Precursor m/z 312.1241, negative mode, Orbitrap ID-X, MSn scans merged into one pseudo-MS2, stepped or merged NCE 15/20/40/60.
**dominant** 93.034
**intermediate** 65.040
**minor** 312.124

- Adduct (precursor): [M-H]-
- what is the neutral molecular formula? C18H19NO4
- Can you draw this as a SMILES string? CCOC(=O)c1cccc(NC(=O)CCOc2ccccc2)c1
